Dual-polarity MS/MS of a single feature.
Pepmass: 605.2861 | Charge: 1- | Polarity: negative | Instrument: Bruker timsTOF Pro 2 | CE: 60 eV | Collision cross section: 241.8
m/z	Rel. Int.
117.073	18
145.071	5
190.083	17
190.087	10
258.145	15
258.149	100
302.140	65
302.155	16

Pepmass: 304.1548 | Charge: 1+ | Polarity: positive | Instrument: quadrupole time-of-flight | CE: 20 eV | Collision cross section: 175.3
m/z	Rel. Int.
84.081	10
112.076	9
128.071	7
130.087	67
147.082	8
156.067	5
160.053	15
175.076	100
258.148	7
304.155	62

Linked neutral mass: 303.1467 from 605.2861 as [2M-H]-; 303.1475 from 304.1548 as [M+H]+
formula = C17H21NO4
fragments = from the [M+H]+ precursor, 175.076 C11H11O2+, 160.053 C10H8O2+, 130.087 C6H12NO2+, 112.076 C6H10NO+, 84.081 C5H10N+
smiles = COc1cccc(C2CC2C(=O)N2CCC(C)(C(=O)O)C2)c1
